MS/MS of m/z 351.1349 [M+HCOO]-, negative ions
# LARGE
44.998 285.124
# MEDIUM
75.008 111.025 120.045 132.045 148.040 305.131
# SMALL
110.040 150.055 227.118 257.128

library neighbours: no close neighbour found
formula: C16H19FN2O3
fragments: 285.124 C16H17N2O3-, 227.118 C14H15N2O-, 150.055 C8H8NO2-, 148.040 C8H6NO2-, 132.045 C8H6NO-, 120.045 C7H6NO-
smiles: Cn1cccc1C(O)CCNC(=O)COc1ccccc1F
instrument: Orbitrap ID-X
collision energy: NCE 15/20/60 merged
